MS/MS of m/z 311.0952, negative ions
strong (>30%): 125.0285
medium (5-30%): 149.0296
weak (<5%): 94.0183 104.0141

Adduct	[M-H]-
Formula	C16H13FN4O2
Smiles	O=C(Nc1ccc(OCc2ccccn2)c(F)c1)c1cc[nH]n1
Instrument	Bruker timsTOF Pro 2
Collision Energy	60 eV
Ccs	178.0
